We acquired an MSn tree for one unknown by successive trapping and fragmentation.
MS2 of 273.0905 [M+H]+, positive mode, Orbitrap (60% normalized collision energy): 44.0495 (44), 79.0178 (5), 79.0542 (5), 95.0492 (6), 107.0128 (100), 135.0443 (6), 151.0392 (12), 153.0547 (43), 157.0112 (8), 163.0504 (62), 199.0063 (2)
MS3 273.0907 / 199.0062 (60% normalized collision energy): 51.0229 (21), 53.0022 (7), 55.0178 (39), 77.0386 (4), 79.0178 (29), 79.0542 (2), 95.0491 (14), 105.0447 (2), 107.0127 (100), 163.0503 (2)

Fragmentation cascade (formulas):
C11H17N2O4S+, minus C3H10N2 gives C8H7O4S+
1. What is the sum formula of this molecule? C11H16N2O4S
2. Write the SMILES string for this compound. CN(CCN)S(=O)(=O)c1ccc2c(c1)OCCO2
